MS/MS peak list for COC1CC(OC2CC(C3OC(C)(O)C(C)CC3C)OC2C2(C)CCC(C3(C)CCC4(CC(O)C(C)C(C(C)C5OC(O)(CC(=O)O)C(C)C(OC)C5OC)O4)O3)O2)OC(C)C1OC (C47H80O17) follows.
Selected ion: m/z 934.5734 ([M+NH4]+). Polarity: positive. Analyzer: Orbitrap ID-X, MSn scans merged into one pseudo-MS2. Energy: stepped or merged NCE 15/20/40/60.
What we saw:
over 30%: 59.0488 [C3H7O+]; 393.2634 [C23H37O5+]; 629.4039. 5 to 30%: 109.0644 [C7H9O+]; 109.1007 [C8H13+]; 181.1221; 551.3567 [C31H51O8+]; 647.4147 [C37H59O9+].
